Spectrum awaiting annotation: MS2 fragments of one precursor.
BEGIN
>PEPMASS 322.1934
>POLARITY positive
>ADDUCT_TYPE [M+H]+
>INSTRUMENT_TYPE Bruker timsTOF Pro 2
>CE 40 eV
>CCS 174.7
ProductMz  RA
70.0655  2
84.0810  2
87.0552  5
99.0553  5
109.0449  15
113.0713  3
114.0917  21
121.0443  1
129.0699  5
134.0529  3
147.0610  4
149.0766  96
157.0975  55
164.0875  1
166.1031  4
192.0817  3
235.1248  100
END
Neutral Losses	C4H9NO (morpholine) to 235.1248
Formula	C17H24FN3O2
Smiles	O=C(NCCN1CCOCC1)N1CCCC1c1cccc(F)c1
Name	2-(3-fluorophenyl)-N-[2-(morpholin-4-yl)ethyl]pyrrolidine-1-carboxamide
